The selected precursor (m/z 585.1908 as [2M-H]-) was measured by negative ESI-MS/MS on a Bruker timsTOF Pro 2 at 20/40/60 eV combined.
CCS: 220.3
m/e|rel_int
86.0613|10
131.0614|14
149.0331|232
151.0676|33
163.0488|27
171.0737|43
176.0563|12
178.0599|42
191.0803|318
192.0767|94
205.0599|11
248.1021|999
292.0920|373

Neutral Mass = 293.0987
Formula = C11H14F3N3O3
Precursor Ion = C22H27F6N6O6-
Fragments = 292.0920 C11H13F3N3O3-, 248.1021 C10H13F3N3O-, 149.0331 C5H4F3N2-
Smiles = CC(C(=O)O)C(=O)N(C)Cc1cn(C)nc1C(F)(F)F
Name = 2-methyl-2-[methyl({[1-methyl-3-(trifluoromethyl)-1H-pyrazol-4-yl]methyl})carbamoyl]acetic acid
